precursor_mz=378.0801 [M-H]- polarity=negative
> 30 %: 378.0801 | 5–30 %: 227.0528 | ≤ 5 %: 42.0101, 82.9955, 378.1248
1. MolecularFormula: C21H17NO4S
2. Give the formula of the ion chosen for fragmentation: C21H16NO4S-
3. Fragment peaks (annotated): 227.0528 C14H11OS-
4. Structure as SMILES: Cc1ccc(C(O)=C2C(=O)C(=O)N(Cc3ccco3)C2c2cccs2)cc1
5. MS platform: Orbitrap ID-X
6. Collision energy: NCE 20%
